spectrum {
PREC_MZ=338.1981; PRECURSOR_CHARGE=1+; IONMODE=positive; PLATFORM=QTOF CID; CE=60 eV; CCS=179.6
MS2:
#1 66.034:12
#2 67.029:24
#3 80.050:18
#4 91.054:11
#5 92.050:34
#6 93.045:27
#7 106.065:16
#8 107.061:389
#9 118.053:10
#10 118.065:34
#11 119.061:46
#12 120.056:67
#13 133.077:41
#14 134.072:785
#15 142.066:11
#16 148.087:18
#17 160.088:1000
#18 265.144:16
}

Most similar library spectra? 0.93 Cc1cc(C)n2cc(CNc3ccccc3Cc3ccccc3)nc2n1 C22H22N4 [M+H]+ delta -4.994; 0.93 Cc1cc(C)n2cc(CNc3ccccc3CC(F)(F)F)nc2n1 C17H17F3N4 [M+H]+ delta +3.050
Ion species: [M+H]+
Chemical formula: C19H23N5O
Which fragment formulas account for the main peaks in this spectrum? 160.088 C9H10N3+; 134.072 C7H8N3+; 133.077 C8H9N2+; 118.065 C8H8N+; 92.050 C6H6N+
Structure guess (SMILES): Cc1cc(C)n2cc(CNc3ccccc3CC(=O)N(C)C)nc2n1
What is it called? 2-{2-[({5,7-dimethylimidazo[1,2-a]pyrimidin-2-yl}methyl)amino]phenyl}-N,N-dimethylacetamide
